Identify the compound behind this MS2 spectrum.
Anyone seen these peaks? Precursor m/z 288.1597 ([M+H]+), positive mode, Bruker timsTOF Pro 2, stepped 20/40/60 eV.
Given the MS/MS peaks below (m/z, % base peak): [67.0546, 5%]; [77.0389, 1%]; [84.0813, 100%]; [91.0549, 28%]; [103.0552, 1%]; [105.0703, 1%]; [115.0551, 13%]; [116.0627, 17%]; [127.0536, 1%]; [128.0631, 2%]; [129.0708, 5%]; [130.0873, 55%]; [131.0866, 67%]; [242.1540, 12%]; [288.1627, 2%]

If [M+H]+ is correct, the neutral compound is 288.1597 - 1.0073 = 287.1524 Da.
10 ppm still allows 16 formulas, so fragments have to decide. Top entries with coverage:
C17H21NO3 +1.0 ppm, 96%
C11H22N5O2P +4.6 ppm, 90%
C10H18FN7O2 +6.3 ppm, 94%
C15H18FN5 -7.7 ppm, 82%
Equal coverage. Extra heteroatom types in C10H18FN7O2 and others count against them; C17H21NO3 stands (+1.0 ppm, RDBE 8).
Fragment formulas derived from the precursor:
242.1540 C16H20NO+, loss of formic acid (or H2O + CO) (CH2O2)
131.0866 C10H11+, loss of C7H11NO3
130.0873 C6H12NO2+, loss of C11H10O
129.0708 C10H9+, loss of C7H13NO3
116.0627 C9H8+, loss of C8H14NO3
115.0551 C9H7+, loss of C8H15NO3
91.0549 C7H7+, loss of C10H15NO3; benzyl/tropylium
84.0813 C5H10N+, loss of C12H12O3
67.0546 C5H7+, loss of C12H15NO3
Observed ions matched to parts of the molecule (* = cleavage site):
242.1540 *C1(NC(=O)Cc2cccc(C3CC3)c2)CCCC1
131.0866 *Cc1cccc(C2CC2)c1
130.0873 *NC1(C(=O)O)CCCC1
129.0708 *Cc1cccc(C2CC2)c1
Correct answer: O=C(Cc1cccc(C2CC2)c1)NC1(C(=O)O)CCCC1 with formula C17H21NO3
Alternative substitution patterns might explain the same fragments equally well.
